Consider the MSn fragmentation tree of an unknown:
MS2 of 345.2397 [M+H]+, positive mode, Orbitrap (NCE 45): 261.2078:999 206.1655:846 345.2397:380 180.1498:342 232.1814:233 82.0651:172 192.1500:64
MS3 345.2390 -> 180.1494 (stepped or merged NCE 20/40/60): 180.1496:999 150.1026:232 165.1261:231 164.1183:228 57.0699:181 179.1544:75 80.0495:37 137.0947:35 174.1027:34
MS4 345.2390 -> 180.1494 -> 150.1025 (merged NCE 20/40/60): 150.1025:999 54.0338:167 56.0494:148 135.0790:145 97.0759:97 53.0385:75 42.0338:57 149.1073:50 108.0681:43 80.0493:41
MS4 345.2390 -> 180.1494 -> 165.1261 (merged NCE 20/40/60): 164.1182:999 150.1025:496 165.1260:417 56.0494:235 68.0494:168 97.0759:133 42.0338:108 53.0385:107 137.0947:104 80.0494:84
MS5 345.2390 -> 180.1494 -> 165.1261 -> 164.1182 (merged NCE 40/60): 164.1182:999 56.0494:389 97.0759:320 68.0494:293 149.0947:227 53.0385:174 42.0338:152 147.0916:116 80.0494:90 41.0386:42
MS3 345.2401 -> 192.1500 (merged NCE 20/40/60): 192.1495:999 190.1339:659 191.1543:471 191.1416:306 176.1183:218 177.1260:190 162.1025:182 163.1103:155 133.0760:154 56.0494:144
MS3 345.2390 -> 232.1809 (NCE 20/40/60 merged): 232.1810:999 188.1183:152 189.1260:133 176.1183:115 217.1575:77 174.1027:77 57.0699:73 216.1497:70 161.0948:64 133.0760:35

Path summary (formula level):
C18H29N6O+ -(C8H11N3O)-> C10H18N3+ -(C2H6)-> C8H12N3+
C18H29N6O+ -(C8H11N3O)-> C10H18N3+ -(CH3)-> C9H15N3+ -(H)-> C9H14N3+
C18H29N6O+ -(C7H11N3O)-> C11H18N3+
C18H29N6O+ -(C4H7N3O)-> C14H22N3+
Question: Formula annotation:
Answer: C18H28N6O
Question: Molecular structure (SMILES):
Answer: N1(Cc2nnc(C)o2)CCN(c2cc(CC)nc(C(C)(C)C)n2)CC1
